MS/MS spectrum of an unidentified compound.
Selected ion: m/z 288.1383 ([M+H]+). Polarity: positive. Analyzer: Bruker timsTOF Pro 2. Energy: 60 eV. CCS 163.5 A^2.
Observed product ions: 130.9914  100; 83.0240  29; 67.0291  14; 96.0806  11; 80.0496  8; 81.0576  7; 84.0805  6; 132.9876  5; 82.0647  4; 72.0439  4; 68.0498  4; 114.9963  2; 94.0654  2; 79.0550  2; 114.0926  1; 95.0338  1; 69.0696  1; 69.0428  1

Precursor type [M+H]+; M(neutral) = 288.1383 - 1.0073 = 287.1310 Da.
Accurate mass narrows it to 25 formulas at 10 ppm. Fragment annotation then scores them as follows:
C12H21N3O3S +2.3 ppm, 97%
C10H23FNO5P +4.3 ppm, 78%
C13H22NO4P +8.3 ppm, 97%
Peak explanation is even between C12H21N3O3S and C13H22NO4P. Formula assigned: C12H21N3O3S (+2.3 ppm, RDBE 4).
The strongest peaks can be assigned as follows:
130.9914 C3H3N2O2S+, loss of C9H19NO
96.0806 C6H10N+, loss of C6H12N2O3S
84.0805 C5H10N+, loss of C7H12N2O3S
82.0647 C5H8N+, loss of C7H14N2O3S
81.0576 C5H7N+, loss of C7H15N2O3S
80.0496 C5H6N+, loss of C7H16N2O3S
72.0439 C3H6NO+, loss of C9H16N2O2S
68.0498 C4H6N+, loss of C8H16N2O3S
67.0291 C3H3N2+, loss of C9H19NO3S
Fragment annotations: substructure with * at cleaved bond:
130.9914 *n1cc(S(*)(=O)=O)cn1
96.0806 *CC1CN(*)CC1C
84.0805 *C1CN(*)CC1C
82.0647 *C1CN(*)CC1C
Answer: C12H21N3O3S, CC1CN(S(=O)(=O)c2cnn(C(C)C)c2)CC1CO
